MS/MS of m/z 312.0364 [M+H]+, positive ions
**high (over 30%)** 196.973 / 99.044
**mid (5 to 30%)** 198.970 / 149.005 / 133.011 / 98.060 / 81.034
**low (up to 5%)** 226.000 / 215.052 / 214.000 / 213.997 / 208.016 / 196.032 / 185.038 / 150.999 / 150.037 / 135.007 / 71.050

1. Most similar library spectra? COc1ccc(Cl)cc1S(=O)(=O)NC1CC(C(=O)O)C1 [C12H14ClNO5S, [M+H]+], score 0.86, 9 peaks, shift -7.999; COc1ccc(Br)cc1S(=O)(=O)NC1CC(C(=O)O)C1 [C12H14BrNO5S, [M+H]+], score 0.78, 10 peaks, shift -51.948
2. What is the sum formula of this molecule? C13H13NO4S2
3. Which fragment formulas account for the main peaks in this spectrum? 196.973 C8H5O2S2+; 133.011 C8H5S+; 99.044 C5H7O2+; 98.060 C5H8NO+; 81.034 C5H5O+
4. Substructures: carboxylic acid; sulfonamide; benzene ring; thiophene
5. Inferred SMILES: c1cccc2scc(S(=O)(=O)NC3CC(C(=O)O)C3)c12
6. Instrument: Bruker timsTOF Pro 2
7. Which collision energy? 20 eV
8. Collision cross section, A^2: 166.2
